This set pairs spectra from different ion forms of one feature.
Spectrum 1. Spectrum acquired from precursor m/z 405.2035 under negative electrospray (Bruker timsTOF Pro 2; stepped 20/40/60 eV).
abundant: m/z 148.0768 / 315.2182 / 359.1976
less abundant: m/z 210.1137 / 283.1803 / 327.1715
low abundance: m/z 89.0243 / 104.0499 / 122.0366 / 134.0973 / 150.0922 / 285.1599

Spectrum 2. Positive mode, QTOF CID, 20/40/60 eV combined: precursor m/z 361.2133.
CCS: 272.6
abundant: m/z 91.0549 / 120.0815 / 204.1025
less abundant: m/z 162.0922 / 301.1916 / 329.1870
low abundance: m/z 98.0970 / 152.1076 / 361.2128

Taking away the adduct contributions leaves 360.2053 from 405.2035 as [M+HCOO]-, 360.2060 from 361.2133 as [M+H]+.
Q: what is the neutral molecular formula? C20H28N2O4
Annotated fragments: from the [M+HCOO]- precursor, 359.1976 C20H27N2O4-, 327.1715 C19H23N2O3-, 283.1803 C18H23N2O-, 210.1137 C11H16NO3-, 148.0768 C9H10NO-
Output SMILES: C(CN(Cc1ccccc1)C(C)=O)C(=O)NC1(C(=O)OC)CCCCC1
